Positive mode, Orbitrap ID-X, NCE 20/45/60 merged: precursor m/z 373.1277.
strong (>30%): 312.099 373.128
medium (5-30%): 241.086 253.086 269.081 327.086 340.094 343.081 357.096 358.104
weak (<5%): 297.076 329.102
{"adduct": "[M+H]+", "neutral_mass": "372.1209", "neutral_losses": "CH3 (a methyl radical) to 358.104", "formula": "C20H20O7", "rdbe": "11", "groups": "methoxy; benzene ring", "name": "Quercetin pentamethyl ether", "smiles": "COc1cc(OC)c2c(=O)c(OC)c(-c3ccc(OC)c(OC)c3)oc2c1", "main_family": "Zingiberaceae"}
